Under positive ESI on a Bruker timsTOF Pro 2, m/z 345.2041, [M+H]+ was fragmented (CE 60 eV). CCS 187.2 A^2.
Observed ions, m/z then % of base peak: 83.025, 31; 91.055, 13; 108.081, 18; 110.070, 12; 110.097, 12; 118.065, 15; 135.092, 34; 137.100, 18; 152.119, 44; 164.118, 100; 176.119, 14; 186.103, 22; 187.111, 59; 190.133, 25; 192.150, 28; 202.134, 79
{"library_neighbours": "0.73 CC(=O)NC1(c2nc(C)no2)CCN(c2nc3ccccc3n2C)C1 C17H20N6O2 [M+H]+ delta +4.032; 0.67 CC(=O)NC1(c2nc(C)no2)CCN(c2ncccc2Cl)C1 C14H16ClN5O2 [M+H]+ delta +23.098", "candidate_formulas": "C16H28F4O3 (-1.8 ppm), C17H24N6O2 (+2.2 ppm), C9H29ClN10S (-5.1 ppm), C13H30ClFN4O3 (-6.5 ppm), C18H29FO5 (-8.9 ppm); 38 CHNOPSFCl formulas within 10 ppm", "formula": "C17H24N6O2", "fragments": "202.134 C12H16N3+; 164.118 C9H14N3+; 152.119 C8H14N3+; 135.092 C8H11N2+; 83.025 C3H3N2O+", "rdbe": "9", "groups": "amide; pyrrolidine; pyrimidine", "smiles": "CCc1cc(CC)nc(N2CCC(NC(C)=O)(c3nc(C)no3)C2)n1", "name": "N-[1-(4,6-diethylpyrimidin-2-yl)-3-(3-methyl-1,2,4-oxadiazol-5-yl)pyrrolidin-3-yl]acetamide"}
